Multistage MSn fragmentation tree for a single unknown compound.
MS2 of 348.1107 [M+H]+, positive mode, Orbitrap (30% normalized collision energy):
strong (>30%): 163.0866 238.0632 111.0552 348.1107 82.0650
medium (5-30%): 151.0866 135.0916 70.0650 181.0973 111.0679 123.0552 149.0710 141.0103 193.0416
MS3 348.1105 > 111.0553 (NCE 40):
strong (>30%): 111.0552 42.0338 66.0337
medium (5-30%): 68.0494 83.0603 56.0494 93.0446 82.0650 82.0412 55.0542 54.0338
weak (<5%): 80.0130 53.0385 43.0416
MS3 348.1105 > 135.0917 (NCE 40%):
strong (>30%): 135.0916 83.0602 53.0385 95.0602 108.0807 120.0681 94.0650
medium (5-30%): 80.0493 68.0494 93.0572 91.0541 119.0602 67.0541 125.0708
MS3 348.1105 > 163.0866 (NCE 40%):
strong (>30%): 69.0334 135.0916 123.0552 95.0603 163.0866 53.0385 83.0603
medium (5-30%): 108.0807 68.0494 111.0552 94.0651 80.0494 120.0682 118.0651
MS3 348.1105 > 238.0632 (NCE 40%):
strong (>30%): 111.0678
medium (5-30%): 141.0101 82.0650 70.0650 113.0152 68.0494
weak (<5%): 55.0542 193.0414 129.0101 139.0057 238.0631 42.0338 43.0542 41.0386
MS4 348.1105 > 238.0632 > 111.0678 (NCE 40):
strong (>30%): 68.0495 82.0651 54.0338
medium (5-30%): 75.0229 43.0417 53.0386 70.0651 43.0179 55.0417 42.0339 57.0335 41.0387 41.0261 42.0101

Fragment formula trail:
C17H19ClN3O3+ -(C12H12ClNO2)-> C5H7N2O+
C17H19ClN3O3+ -(C9H8ClNO3)-> C8H11N2+
C17H19ClN3O3+ -(C8H8ClNO2)-> C9H11N2O+
C17H19ClN3O3+ -(C5H6N2O)-> C12H13ClNO2+ -(C6H4ClO)-> C6H9NO+
Determine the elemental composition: C17H18ClN3O3. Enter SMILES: Cc1ccc(=O)n(CC2CN(C(=O)COc3cccc(Cl)c3)C2)n1.
